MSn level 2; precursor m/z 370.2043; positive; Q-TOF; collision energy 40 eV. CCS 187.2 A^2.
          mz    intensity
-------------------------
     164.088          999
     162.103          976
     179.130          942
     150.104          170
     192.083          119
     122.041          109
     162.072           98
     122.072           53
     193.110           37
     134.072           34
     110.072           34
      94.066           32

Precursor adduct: [M+H]+. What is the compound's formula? C20H24FN5O. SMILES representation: O=C(NCc1nnc(C2CC2)n1C1CC1)C1CCN(c2ccccc2F)C1. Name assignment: N-[(4,5-dicyclopropyl-4H-1,2,4-triazol-3-yl)methyl]-1-(2-fluorophenyl)pyrrolidine-3-carboxamide.
